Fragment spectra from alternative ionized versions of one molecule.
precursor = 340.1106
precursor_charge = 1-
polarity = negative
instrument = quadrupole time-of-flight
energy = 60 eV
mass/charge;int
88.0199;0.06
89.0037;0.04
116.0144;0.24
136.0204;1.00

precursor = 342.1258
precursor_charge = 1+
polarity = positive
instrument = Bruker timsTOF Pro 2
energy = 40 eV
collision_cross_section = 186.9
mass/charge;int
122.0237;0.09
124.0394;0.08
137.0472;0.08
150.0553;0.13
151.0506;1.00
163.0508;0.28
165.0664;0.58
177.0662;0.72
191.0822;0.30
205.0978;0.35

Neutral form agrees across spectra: 341.1179 from 340.1106 as [M-H]-; 341.1185 from 342.1258 as [M+H]+.
What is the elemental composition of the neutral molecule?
C18H16FN3O3
Fragment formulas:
from the [M+H]+ precursor, 177.0662 C9H9N2O2+, 165.0664 C8H9N2O2+, 151.0506 C7H7N2O2+, 150.0553 C8H8NO2+, 122.0237 C6H4NO2+
Annotation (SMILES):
N#Cc1ccc(OC2CCN(c3ccc(C(=O)O)cn3)CC2)c(F)c1
